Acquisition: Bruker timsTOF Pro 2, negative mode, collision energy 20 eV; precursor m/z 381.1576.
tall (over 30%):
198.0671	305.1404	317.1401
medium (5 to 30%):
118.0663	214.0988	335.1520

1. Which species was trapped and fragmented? [M+HCOO]-
2. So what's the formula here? C19H20N4O2
3. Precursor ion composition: C20H21N4O4-
4. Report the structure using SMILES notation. O=C(NCc1ccccc1-n1cccn1)NC(CO)c1ccccc1
